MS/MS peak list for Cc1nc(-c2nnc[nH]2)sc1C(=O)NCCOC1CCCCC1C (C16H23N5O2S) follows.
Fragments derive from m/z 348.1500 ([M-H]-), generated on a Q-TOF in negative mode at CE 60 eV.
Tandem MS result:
[93.0214, 1000]; [165.0242, 364] C6H5N4S-; [178.0322, 146]; [177.0241, 69] C7H5N4S-; [190.0192, 40] C7H4N5S-; [121.9939, 27] C5H2N2S-; [137.0184, 25] C6H5N2S-
CCS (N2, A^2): 194.0
